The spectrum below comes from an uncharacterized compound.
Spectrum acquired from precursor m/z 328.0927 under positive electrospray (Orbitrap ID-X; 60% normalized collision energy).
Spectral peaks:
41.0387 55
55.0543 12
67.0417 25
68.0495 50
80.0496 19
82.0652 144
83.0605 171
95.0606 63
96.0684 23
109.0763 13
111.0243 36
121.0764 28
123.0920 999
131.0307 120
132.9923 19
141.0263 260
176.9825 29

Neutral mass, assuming [M+H]+: 328.0927 - 1.0073 = 327.0854 Da.
Taking C14H15F2N3O2S from the 34 candidates at 5 ppm (+0.4 ppm error, RDBE 8).
Product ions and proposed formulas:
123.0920 C7H11N2+, loss of C7H5F2NO2S
95.0606 C5H7N2+, loss of C9H9F2NO2S
83.0605 C4H7N2+, loss of C10H9F2NO2S
68.0495 C4H6N+, loss of C10H10F2N2O2S
41.0387 C3H5+, loss of C11H11F2N3O2S
Final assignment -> 1-{[1-(3,5-difluorobenzenesulfonyl)azetidin-3-yl]methyl}-2-methyl-1H-imidazole, C14H15F2N3O2S, c1(C)nccn1CC1CN(S(=O)(=O)c2cc(F)cc(F)c2)C1
